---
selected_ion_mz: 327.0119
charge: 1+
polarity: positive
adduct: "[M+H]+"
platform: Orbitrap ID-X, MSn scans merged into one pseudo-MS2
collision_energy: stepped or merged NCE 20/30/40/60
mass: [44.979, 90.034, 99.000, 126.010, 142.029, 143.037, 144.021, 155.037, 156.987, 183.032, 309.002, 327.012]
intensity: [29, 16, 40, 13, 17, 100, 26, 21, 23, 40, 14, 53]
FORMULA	C14H12Cl2N2OS
GROUPS	amide, thioether, benzene ring, pyridine, aryl chloride
SMILES	c1cc(SCC(=O)Nc2ccc(Cl)c(C)n2)ccc1Cl
